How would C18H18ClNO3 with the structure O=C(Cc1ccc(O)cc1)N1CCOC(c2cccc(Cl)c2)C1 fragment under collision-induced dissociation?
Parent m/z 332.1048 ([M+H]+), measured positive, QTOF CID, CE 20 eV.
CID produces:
strong (>30%): 198.0689 332.1053 107.0495
medium (5-30%): 179.0712 314.0937
weak (<5%): 182.0543
Collision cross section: 182.1
